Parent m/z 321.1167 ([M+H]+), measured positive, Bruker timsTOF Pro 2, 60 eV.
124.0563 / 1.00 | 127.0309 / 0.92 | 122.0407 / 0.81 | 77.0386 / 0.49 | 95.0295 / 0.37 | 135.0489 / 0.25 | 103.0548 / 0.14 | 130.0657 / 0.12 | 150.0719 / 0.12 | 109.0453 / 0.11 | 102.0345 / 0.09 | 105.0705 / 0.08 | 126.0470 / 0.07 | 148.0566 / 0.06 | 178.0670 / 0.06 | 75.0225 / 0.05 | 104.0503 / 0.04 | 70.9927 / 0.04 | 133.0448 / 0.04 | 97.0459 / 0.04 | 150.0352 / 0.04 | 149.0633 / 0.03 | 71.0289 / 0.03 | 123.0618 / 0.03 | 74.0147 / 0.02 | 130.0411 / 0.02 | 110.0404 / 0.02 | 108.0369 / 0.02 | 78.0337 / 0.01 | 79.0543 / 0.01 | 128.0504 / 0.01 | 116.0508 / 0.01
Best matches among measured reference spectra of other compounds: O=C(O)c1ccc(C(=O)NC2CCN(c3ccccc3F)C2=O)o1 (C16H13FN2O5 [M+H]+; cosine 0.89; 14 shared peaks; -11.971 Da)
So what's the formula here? C15H14F2N4O2
Fragment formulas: 150.0719 C9H9FN+, 150.0352 C8H5FNO+, 133.0448 C9H6F+, 109.0453 C7H6F+, 103.0548 C8H7+, 95.0295 C6H4F+, 77.0386 C6H5+, 75.0225 C6H3+
What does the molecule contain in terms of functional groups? amide, lactam, benzene ring, pyrazole, aryl fluoride
Output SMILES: Cc1[nH]nc(C(=O)NC2CCN(c3ccccc3F)C2=O)c1F
